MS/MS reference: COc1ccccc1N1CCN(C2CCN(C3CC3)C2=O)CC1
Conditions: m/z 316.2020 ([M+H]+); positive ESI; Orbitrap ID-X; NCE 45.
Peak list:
LARGE, >30%: m/z 70.065 150.091 167.118 190.110 219.149
MEDIUM, 5-30%: m/z 84.081 96.081 98.060 118.065 119.073 120.044 121.052 137.107 192.126 316.202
SMALL, <5%: m/z 189.102
